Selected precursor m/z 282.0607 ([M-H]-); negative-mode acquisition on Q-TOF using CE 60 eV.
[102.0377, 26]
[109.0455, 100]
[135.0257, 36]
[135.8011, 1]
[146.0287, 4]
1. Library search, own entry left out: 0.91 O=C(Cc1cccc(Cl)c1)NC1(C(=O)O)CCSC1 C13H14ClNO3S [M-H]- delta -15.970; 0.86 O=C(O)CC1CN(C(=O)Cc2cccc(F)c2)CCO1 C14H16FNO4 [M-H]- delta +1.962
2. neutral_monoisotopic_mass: 283.0678
3. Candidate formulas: C13H14FNO3S (+0.5 ppm), C13H12ClF2N3 (-2.8 ppm), C7H15FN5O2PS (+4.1 ppm), C16H13NO2S (+4.5 ppm), C10H16Cl2FN3O (+8.9 ppm); 34 CHNOPSFCl formulas within 10 ppm
4. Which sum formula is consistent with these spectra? C13H14FNO3S
5. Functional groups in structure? carboxylic acid, amide, thioether, benzene ring, aryl fluoride
6. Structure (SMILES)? O=C(Cc1ccc(F)cc1)NC1(C(=O)O)CCSC1
